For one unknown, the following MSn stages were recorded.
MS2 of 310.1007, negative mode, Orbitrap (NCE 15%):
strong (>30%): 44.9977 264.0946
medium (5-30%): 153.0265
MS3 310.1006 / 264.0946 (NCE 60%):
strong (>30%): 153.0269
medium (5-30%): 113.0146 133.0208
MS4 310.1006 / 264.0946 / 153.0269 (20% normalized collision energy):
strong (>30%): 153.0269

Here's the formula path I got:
C14H14F2N3O3-, minus CH2O2 gives C13H12F2N3O-, minus C6H9NO gives C7H3F2N2-
adduct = [M+HCOO]-
formula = C13H13F2N3O
smiles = c12cc(F)c(F)cc1ncn2CCC(=O)NC1CC1
